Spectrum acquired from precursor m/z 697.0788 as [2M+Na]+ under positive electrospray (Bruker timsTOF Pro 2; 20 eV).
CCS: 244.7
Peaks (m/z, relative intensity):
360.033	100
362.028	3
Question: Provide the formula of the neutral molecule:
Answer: C15H15NO4S2
Question: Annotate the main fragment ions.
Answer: 360.033 C15H15NNaO4S2+
